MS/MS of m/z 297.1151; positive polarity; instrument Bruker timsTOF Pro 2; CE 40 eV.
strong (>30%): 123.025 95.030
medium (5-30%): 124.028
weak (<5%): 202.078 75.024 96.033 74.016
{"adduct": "[M+H]+", "candidate_formulas": "C16H13FN4O (+1.6 ppm), C8H17FN6O3S (+3.8 ppm), C9H10F2N10 (+6.8 ppm), C10H18ClFN4O3 (+9.0 ppm), C7H16F4N4O4 (-9.9 ppm); 35 CHNOPSFCl formulas within 10 ppm", "formula": "C16H13FN4O", "name": "4-fluoro-N-[3-methyl-1-(pyridin-2-yl)-1H-pyrazol-5-yl]benzamide", "smiles": "Cc1cc(NC(=O)c2ccc(F)cc2)n(-c2ccccn2)n1"}
